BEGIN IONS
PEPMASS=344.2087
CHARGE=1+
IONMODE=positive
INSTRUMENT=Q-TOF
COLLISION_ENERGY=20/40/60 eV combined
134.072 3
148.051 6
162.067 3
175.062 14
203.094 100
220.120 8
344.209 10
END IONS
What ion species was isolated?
[M+H]+
Q: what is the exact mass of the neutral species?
343.2008
Which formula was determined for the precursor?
C18H26N5O2+
Which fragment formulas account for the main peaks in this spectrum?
220.120 C10H14N5O+; 203.094 C10H11N4O+; 175.062 C8H7N4O+
Annotate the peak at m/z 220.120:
C10H14N5O+
Which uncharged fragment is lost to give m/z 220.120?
C8H12O
Write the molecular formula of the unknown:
C18H25N5O2
Unsaturation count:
9
Can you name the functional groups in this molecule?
amide; pyrazole
Chemical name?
1'-ethyl-1-methyl-N-{5-oxaspiro[3.5]nonan-8-yl}-1H,1'H-[3,4'-bipyrazole]-4-carboxamide
What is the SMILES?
O1CCC(NC(=O)c2cn(C)nc2-c2cnn(CC)c2)CC12CCC2
